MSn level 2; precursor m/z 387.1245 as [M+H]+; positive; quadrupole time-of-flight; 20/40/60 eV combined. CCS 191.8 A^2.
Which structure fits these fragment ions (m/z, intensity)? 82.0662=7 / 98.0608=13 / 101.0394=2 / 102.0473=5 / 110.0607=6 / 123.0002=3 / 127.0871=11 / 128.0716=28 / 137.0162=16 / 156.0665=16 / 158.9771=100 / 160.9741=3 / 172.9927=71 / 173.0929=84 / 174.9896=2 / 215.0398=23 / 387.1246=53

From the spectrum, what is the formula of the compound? C18H24Cl2N2O3
Canonical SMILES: CCC(CC)(NC(=O)C1CCC(C(=O)O)NC1)c1ccc(Cl)c(Cl)c1
Molecule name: 5-{[3-(3,4-dichlorophenyl)pentan-3-yl]carbamoyl}piperidine-2-carboxylic acid
